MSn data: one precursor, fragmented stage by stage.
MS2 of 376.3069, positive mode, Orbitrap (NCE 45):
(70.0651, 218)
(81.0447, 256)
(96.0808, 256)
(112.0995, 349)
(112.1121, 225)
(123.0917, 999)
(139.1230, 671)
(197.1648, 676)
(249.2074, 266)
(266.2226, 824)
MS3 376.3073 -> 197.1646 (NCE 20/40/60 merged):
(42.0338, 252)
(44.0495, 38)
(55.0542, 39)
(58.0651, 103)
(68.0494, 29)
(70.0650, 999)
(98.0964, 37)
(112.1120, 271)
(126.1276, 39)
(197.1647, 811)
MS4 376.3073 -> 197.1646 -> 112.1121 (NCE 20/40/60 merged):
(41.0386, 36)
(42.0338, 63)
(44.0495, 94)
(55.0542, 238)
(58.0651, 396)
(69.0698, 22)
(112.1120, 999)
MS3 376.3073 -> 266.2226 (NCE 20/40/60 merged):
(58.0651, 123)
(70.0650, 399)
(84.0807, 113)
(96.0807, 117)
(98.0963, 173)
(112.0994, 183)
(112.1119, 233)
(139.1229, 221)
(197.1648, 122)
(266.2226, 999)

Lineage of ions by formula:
C21H38N5O+ -(C10H17N3)-> C11H21N2O+ -(C4H7NO)-> C7H14N+
C21H38N5O+ -(C6H10N2)-> C15H28N3O+
Which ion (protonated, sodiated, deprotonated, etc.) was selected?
[M+H]+
Formula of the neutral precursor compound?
C21H37N5O
Elucidated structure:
C1CN(Cc2nccn2C(C)C)CCN(C(C)C(=O)N2CCCCCC2)C1
